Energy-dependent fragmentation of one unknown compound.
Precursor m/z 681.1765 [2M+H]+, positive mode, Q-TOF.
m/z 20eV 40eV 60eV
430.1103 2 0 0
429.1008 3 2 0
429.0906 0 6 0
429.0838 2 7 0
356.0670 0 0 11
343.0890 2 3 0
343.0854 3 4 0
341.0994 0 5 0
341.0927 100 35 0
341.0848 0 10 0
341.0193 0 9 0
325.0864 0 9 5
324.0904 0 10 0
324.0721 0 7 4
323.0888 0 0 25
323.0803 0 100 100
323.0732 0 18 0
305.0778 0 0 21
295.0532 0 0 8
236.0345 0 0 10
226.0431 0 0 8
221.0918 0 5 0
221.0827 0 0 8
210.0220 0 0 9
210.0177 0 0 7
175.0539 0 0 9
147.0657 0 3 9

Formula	C13H16N4O5S
Name	2-ethoxy-5-{[(1-methyl-1H-1,2,3-triazol-5-yl)methyl]sulfamoyl}benzoic acid
Smiles	CCOc1ccc(S(=O)(=O)NCc2cnnn2C)cc1C(=O)O
